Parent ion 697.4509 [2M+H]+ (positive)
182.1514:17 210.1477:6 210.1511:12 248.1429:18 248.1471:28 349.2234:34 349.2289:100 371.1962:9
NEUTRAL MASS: 348.2213
FORMULA: C20H29FN2O2
PRECURSOR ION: C40H59F2N4O4+
RDBE: 7
NAME: 4-(2,2-dimethylpropanamido)-N-[2-(3-fluorophenyl)ethyl]cyclohexane-1-carboxamide
SMILES: CC(C)(C)C(=O)NC1CCC(C(=O)NCCc2cccc(F)c2)CC1
INSTRUMENT: Bruker timsTOF Pro 2
COLLISION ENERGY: 40 eV
CCS: 274.3
